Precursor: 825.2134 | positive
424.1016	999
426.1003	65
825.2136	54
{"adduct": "[2M+Na]+", "formula": "C18H19ClF3N3O2", "rdbe": "9", "instrument": "Bruker timsTOF Pro 2", "collision_energy": "20 eV", "ccs": "275.0"}
